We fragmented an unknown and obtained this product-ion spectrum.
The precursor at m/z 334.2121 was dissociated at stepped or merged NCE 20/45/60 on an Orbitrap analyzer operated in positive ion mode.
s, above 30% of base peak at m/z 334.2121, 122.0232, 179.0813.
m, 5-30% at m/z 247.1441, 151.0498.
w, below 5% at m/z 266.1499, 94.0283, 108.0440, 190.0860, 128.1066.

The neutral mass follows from [M+H]+ as 334.2121 - 1.0073 = 333.2048 Da.
There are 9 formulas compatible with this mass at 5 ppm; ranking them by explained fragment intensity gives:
C18H27N3O3 -1.3 ppm, 100%
C13H28ClN7O +1.3 ppm, 97%
C11H27N9OS -3.3 ppm, 55%
Assigned: C18H27N3O3; ppm error -1.3; rings + double bonds 7.
Explained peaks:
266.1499 C13H20N3O3+, loss of C5H8
247.1441 C14H19N2O2+, loss of morpholine (C4H9NO)
179.0813 C9H11N2O2+, loss of C9H17NO
151.0498 C7H7N2O2+, loss of C11H21NO
122.0232 C6H4NO2+, loss of C12H24N2O
108.0440 C6H6NO+, loss of C12H22N2O2
94.0283 C5H4NO+, loss of C13H24N2O2
Pieces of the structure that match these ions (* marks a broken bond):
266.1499 *Oc1cc(C(=O)NCCCN2CCOCC2)ccn1
247.1441 *CCCNC(=O)c1ccnc(OC2CCCC2)c1
179.0813 *CCCNC(=O)c1ccnc(O*)c1
151.0498 *CNC(=O)c1ccnc(O*)c1
Verdict: O=C(NCCCN1CCOCC1)c1ccnc(OC2CCCC2)c1 (formula C18H27N3O3).
